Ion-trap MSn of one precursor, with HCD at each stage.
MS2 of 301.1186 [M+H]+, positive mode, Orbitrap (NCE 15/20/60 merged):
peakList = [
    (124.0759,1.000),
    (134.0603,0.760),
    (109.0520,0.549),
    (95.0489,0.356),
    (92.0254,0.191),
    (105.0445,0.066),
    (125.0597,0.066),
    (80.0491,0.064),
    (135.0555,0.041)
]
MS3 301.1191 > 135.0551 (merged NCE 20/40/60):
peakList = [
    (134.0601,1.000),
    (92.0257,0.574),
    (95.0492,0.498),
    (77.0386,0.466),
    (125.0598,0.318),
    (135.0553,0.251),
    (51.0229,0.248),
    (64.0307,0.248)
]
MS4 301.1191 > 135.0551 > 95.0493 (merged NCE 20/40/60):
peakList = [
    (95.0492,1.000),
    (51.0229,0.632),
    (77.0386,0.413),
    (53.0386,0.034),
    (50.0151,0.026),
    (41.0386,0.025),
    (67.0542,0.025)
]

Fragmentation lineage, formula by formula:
C16H17N2O4+ -(C9H10O3)-> C7H7N2O+ -(CN2)-> C6H7O+
1. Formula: C16H16N2O4
2. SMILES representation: COc1ccc(C=NOC(=O)Nc2ccccc2OC)cc1
